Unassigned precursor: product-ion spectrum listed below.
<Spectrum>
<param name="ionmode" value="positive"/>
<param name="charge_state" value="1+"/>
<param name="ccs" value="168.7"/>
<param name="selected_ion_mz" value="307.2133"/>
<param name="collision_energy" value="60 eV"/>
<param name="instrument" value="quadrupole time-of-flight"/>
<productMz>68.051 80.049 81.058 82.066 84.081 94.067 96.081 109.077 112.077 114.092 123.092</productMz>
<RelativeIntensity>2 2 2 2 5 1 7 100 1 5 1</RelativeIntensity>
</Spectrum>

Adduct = [M+H]+
Formula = C16H26N4O2
Smiles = Cc1c(CCC(=O)N2CCOC3CCN(C)CC32)cnn1C
Name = 3-(1,5-dimethyl-1H-pyrazol-4-yl)-1-{6-methyl-octahydro-2H-pyrido[4,3-b][1,4]oxazin-4-yl}propan-1-one
